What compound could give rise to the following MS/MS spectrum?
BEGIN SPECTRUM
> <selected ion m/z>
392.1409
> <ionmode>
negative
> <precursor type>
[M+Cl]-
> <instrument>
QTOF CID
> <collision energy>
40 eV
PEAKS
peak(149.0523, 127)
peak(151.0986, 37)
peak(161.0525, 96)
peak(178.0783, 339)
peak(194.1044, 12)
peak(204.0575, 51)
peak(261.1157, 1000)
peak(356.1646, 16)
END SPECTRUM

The [M+Cl]- assignment implies a neutral mass of 392.1409 - 34.9694 = 357.1715 Da.
formula_candidates=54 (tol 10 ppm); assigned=C17H20FN7O; error=+0.5 ppm; rdbe=11
Subformula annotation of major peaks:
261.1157 C13H14FN4O-, loss of C4H6ClN3
204.0575 C10H7FN3O-, loss of C7H13ClN4
178.0783 C9H9FN3-, loss of C8H11ClN4O
161.0525 C9H6FN2-, loss of C8H14ClN5O
151.0986 C7H11N4-, loss of C10H9ClFN3O
149.0523 C8H6FN2-, loss of C9H14ClN5O
Each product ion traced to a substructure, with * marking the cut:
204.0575 *C(=O)NCCc1nc2cc(F)ccc2[nH]1
178.0783 *NCCc1nc2cc(F)ccc2[nH]1
161.0525 *CCc1nc2cc(F)ccc2[nH]1
151.0986 *C1Cn2c(C)nnc2CN1C
Our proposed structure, Cc1nnc2n1CC(C(=O)NCCc1nc3cc(F)ccc3[nH]1)N(C)C2, matches the formula C17H20FN7O.
